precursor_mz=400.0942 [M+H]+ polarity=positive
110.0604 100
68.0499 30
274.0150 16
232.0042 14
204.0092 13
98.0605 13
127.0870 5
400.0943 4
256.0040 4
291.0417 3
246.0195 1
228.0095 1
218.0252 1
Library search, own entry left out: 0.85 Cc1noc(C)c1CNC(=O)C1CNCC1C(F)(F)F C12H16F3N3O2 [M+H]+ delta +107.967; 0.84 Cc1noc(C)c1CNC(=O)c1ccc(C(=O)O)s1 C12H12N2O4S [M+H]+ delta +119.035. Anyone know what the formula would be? C17H16F3N3O3S. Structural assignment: FC(F)(F)c1ccc2c(c1)NC(=O)C(CC(=O)NCc1c(C)noc1C)S2. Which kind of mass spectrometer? Bruker timsTOF Pro 2. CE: 20/40/60 eV combined. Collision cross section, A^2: 192.3.
